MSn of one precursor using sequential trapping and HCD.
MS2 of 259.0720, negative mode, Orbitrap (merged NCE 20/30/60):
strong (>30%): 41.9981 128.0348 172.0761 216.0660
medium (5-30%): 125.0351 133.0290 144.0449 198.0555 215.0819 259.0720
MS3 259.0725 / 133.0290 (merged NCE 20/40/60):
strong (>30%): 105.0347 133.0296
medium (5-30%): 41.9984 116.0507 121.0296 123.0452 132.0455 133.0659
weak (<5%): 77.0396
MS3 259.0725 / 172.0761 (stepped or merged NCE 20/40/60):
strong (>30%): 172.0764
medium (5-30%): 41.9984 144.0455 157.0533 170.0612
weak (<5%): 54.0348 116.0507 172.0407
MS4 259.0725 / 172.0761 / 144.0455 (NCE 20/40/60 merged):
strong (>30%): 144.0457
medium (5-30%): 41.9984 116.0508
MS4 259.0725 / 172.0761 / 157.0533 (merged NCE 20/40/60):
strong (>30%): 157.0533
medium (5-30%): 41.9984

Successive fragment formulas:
C13H11N2O4-, minus C5H6N2O2 gives C8H5O2-
C13H11N2O4-, minus C2HNO3 gives C11H10NO-, minus C2H4 gives C9H6NO-
C13H11N2O4-, minus C2HNO3 gives C11H10NO-, minus CH3 gives C10H7NO-
Q: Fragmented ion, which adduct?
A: [M-H]-
Q: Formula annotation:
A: C13H12N2O4
Q: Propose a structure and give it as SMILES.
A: O=C1CCC(N2C(=O)c3ccccc3C2O)C(=O)N1
